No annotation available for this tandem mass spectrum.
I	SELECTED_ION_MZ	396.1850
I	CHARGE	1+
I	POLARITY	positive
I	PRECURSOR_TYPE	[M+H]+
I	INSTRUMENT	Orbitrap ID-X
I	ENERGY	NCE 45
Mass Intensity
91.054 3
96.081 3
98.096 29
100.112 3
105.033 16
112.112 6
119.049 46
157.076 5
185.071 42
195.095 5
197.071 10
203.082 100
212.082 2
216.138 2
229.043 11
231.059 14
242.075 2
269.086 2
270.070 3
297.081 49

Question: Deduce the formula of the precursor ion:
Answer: C21H26N5OS+
Question: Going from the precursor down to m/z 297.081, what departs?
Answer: C6H13N
Question: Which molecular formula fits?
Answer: C21H25N5OS
Question: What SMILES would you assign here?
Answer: CC1CCCN(Cc2csc(NC(=O)c3cccc(Cn4ccnc4)c3)n2)C1
